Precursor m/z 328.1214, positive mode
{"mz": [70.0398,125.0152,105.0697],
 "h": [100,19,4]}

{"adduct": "[M+H]+", "neutral_mass": "327.1138", "candidate_formulas": "C10H20Cl2FN7 (0.0 ppm), C18H18ClN3O (+0.9 ppm), C14H19FN3O3P (-2.1 ppm), C12H22FNO6S (-3.2 ppm), C16H22FNOS2 (+4.4 ppm); 25 CHNOPSFCl formulas within 5 ppm", "formula": "C18H18ClN3O", "fragments": "125.0152 C7H6Cl+, 105.0697 C8H9+, 70.0398 C2H4N3+", "name": "Brassinazole", "smiles": "CC(O)(c1ccccc1)C(Cc1ccc(Cl)cc1)n1cncn1", "instrument": "Orbitrap ID-X", "collision_energy": "NCE 60"}
